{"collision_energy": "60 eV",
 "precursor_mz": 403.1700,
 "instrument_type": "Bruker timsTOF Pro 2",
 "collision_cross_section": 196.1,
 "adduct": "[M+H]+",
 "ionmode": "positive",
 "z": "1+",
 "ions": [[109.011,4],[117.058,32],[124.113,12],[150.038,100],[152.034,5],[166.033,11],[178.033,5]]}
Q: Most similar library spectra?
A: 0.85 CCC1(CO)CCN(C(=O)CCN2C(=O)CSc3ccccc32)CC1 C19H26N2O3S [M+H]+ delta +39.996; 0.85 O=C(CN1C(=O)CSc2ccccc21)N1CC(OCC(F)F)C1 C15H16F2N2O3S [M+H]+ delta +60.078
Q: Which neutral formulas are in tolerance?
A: C21H26N2O4S (+3.5 ppm), C12H28Cl2N8O3 (-8.5 ppm), C19H25F3N2O2S (+9.5 ppm); 132 CHNOPSFCl formulas within 10 ppm
Q: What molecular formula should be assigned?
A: C21H26N2O4S
Q: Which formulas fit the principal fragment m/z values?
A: 150.038 C8H8NS+; 124.113 C8H14N+; 117.058 C8H7N+
Q: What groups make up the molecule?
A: ester, amide, lactam, methoxy, thioether, benzene ring, pyrrolidine
Q: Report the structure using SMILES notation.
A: C1(C(=O)OC)CC2CCCCC2N1C(=O)CCN1C(=O)CSc2ccccc21
